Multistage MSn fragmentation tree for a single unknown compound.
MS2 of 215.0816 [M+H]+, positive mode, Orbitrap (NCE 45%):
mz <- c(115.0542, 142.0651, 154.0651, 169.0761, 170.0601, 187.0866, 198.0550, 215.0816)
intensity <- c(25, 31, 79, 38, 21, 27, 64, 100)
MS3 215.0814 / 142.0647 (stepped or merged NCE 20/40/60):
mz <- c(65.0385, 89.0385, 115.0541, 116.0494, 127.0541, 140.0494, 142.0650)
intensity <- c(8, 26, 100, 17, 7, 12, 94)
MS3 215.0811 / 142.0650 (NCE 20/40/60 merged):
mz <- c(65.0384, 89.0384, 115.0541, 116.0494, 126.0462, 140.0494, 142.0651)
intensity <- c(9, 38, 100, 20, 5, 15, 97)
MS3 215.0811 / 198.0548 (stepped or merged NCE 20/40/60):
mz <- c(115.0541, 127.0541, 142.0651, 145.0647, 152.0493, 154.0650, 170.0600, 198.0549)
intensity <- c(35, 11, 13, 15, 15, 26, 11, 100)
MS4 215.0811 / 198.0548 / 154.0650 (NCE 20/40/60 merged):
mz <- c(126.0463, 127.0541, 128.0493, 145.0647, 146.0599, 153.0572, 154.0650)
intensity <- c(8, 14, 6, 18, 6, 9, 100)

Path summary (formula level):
C12H11N2O2+, minus H3N gives C12H8NO2+, minus CO2 gives C11H8N+
{"formula": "C12H10N2O2", "smiles": "Nc1ncc(C(=O)O)cc1-c1ccccc1", "name": "6-amino-5-phenylpyridine-3-carboxylic acid"}
